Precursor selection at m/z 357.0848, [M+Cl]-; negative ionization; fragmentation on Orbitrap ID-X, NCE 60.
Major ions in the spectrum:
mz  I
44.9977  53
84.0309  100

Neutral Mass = 322.1154
Formula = C14H13F3N6
Precursor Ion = C14H13ClF3N6-
Groups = pyridine, trifluoromethyl
Smiles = CN(CCc1ccncc1)c1ccc2nnc(C(F)(F)F)n2n1
Name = N-methyl-N-[2-(pyridin-4-yl)ethyl]-3-(trifluoromethyl)-[1,2,4]triazolo[4,3-b]pyridazin-6-amine
